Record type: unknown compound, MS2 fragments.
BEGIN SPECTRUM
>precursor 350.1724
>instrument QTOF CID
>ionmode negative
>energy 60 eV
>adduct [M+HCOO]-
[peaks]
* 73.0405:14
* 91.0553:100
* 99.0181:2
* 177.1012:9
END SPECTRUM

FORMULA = C16H23N3O3
SMILES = O=C(CNC(=O)NCC1CCCO1)NCCc1ccccc1
